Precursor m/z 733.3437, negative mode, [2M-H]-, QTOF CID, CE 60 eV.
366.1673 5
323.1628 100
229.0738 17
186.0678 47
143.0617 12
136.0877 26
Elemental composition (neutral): C18H21N7O2. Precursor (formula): C36H41N14O4-. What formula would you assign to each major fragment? 366.1673 C18H20N7O2-, 323.1628 C17H19N6O-, 229.0738 C11H9N4O2-, 186.0678 C10H8N3O-, 143.0617 C9H7N2-, 136.0877 C7H10N3-. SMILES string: Cc1nnc(C(NC(=O)c2cc(C(N)=O)n(-c3ccccc3)n2)C(C)C)[nH]1. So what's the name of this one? N3-[2-methyl-1-(5-methyl-4H-1,2,4-triazol-3-yl)propyl]-1-phenyl-1H-pyrazole-3,5-dicarboxamide.
